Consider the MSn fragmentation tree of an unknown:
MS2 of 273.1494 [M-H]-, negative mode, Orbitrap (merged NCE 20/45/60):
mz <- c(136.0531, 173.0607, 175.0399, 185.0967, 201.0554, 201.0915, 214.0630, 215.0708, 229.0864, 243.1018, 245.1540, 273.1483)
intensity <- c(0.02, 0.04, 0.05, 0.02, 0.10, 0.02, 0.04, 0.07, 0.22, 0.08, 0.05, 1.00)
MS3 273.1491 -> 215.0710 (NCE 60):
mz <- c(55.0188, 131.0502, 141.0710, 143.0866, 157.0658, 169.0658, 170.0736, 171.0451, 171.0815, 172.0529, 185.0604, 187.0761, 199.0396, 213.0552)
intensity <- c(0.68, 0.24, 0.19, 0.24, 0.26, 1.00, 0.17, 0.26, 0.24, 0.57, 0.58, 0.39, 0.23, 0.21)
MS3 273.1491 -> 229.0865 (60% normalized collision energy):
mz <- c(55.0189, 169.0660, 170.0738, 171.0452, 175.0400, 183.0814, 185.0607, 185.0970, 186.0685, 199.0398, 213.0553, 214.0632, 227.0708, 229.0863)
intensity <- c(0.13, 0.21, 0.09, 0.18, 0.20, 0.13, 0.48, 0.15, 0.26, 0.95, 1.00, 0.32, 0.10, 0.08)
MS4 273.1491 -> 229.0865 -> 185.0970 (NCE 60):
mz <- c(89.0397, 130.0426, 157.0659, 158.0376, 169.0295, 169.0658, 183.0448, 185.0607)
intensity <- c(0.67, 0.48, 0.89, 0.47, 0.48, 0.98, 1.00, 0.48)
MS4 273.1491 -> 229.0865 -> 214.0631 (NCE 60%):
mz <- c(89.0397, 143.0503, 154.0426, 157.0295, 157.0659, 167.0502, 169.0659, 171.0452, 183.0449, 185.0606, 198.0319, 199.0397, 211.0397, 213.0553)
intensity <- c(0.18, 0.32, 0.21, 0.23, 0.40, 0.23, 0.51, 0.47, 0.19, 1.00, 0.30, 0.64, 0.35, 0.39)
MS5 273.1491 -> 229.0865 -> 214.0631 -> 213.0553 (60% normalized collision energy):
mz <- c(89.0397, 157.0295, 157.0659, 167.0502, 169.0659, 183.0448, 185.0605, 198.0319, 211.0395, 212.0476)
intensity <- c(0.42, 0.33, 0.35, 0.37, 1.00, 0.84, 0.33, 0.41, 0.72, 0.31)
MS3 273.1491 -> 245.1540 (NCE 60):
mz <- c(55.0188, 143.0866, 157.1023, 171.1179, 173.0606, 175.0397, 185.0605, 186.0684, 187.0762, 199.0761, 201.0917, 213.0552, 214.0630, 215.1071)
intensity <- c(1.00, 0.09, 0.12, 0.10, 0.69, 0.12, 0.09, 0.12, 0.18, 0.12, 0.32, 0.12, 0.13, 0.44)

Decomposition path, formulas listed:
C17H21O3- -(C4H10)-> C13H11O3-
C17H21O3- -(C3H8)-> C14H13O3- -(CO2)-> C13H13O-
C17H21O3- -(C3H8)-> C14H13O3- -(CH3)-> C13H10O3- -(H)-> C13H9O3-
C17H21O3- -(CO)-> C16H21O2-
Question: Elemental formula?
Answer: C17H22O3
Question: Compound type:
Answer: Carbonyl compounds
Question: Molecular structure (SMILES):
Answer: CCC(C)C=C(C)C=Cc1cc(O)c(C)c(O)c1C=O
